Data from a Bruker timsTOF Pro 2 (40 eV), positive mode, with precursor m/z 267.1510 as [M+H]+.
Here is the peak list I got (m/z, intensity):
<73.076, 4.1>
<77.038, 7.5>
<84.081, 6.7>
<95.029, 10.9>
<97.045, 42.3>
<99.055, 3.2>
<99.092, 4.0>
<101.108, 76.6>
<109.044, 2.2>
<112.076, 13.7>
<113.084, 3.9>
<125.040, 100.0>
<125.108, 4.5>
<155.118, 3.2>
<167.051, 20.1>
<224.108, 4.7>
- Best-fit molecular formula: C14H19FN2O2
- Which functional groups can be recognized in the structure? amide; secondary amine; benzene ring; aryl fluoride
- Predicted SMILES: O=C(CCOc1ccccc1F)N1CCCNCC1
